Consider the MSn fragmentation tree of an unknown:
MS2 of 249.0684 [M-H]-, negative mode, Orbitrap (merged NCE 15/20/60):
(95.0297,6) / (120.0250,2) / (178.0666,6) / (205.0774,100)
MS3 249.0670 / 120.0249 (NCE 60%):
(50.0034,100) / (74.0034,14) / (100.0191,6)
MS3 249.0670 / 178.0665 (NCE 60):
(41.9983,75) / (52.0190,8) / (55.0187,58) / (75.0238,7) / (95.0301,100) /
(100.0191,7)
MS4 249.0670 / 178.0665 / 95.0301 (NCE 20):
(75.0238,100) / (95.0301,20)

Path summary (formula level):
C12H10FN2O3-, minus C5H7NO3 gives C7H3FN-
C12H10FN2O3-, minus C2HNO2 gives C10H9FNO-, minus C4H5NO gives C6H4F-
Based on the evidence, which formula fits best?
C12H11FN2O3
Propose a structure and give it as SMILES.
O=C(O)C1=NN(Cc2ccc(F)cc2)C(=O)CC1
Which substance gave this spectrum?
1-[(4-fluorophenyl)methyl]-6-oxo-1,4,5,6-tetrahydropyridazine-3-carboxylic acid
